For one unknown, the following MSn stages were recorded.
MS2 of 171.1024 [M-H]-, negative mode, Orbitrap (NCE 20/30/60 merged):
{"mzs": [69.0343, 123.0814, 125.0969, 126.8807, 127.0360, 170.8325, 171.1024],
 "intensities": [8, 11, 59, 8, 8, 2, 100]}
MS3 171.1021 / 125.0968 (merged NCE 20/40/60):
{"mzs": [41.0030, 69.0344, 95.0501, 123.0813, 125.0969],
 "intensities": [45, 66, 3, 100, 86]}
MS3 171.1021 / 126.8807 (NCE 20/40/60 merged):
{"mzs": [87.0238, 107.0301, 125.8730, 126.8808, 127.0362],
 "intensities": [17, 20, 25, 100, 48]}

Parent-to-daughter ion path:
C9H15O3-, minus CH2O2 gives C8H13O-
Q: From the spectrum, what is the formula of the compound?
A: C9H16O3
Q: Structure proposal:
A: CCC1CCC(O)(C(=O)O)CC1
